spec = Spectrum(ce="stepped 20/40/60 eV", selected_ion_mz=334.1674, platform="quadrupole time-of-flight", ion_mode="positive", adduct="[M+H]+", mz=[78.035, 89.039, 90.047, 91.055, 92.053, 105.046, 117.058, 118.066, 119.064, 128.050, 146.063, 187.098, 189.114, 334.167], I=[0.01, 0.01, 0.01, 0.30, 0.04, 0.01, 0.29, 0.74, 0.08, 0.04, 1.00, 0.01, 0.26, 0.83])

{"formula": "C19H19N5O", "smiles": "N#Cc1cccnc1N1CCN(C(=O)C2CC2c2cccnc2)CC1"}
